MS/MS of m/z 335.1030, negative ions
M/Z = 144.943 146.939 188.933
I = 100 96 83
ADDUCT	[M+Cl]-
NEUTRAL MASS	300.1335
FORMULA	C14H16N6O2
INSTRUMENT	Orbitrap ID-X
COLLISION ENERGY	20% (normalized)
